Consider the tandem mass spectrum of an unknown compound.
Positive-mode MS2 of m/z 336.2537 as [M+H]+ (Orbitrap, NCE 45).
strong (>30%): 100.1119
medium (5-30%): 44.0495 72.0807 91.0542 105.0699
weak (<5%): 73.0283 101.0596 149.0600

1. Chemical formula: C20H33NO3
2. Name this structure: Oxeladin
3. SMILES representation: CCN(CC)CCOCCOC(=O)C(CC)(CC)c1ccccc1
